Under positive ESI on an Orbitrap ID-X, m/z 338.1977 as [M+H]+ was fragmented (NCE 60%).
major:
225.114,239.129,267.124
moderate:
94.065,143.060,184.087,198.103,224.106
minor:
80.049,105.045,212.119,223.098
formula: C19H23N5O
name: 4-METHYL-2-(PYRIDIN-3-YL)-8-[2-(PYRROLIDIN-1-YL)ETHYL]-5H,6H,7H,8H-PYRIDO[2,3-D]PYRIMIDIN-7-ONE
smiles: C(CN1CCCC1)N1C(=O)CCc2c(C)nc(-c3cccnc3)nc21
